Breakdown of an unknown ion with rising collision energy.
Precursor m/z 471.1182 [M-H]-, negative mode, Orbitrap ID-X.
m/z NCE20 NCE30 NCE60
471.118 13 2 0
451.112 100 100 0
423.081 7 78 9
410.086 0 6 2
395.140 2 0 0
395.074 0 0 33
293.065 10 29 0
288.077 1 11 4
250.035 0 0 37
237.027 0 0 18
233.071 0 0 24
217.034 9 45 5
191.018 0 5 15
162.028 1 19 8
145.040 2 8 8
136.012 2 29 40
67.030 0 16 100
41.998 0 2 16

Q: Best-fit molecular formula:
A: C22H16F4N6O2
Q: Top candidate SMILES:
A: O=C(c1cc(Cc2n[nH]c(=O)c3ccccc23)ccc1F)N1CCn2nc(C(F)(F)F)nc2C1
Q: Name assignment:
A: Fluzoparib
